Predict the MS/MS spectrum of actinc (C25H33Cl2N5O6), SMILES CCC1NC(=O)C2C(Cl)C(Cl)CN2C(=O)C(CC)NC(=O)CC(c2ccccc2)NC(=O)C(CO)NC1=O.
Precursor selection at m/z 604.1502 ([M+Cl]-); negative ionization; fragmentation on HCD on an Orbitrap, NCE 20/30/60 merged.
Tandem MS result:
mz        intensity
532.1952  41
496.2184  37
281.1244  65
251.1137  100
214.0842  39
184.0722  63
177.0667  55
141.0667  34
